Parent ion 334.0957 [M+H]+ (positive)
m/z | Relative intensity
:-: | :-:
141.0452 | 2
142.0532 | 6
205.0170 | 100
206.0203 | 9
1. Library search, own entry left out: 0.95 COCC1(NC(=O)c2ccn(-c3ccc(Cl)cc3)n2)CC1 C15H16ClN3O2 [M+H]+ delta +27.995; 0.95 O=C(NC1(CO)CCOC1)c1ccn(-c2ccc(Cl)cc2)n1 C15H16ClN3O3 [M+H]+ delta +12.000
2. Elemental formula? C16H16ClN3O3
3. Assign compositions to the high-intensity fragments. 205.0170 C10H6ClN2O+; 142.0532 C9H6N2+
4. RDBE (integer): 10
5. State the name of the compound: 1-[1-(3-chlorophenyl)-1H-pyrazole-3-carbonyl]-3-methylpyrrolidine-3-carboxylic acid
6. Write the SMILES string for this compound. c1cn(-c2cccc(Cl)c2)nc1C(=O)N1CCC(C)(C(=O)O)C1
7. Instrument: Bruker timsTOF Pro 2
8. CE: 40 eV
9. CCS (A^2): 179.8
